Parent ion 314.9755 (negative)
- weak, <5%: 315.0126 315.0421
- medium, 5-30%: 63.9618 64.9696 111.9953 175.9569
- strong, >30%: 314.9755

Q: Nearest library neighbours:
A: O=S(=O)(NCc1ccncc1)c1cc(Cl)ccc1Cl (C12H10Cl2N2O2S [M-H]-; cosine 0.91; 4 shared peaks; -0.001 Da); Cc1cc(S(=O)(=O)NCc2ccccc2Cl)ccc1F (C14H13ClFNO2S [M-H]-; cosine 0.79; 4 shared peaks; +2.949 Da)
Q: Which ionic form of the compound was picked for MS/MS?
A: [M-H]-
Q: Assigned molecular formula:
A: C12H10Cl2N2O2S
Q: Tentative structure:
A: Clc1ccc(CNS(=O)(=O)c2ccc(Cl)nc2)cc1
Q: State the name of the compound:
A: 6-chloro-N-(4-chlorobenzyl)-3-pyridinesulfonamide
Q: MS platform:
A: Orbitrap ID-X
Q: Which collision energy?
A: merged NCE 20/45/60
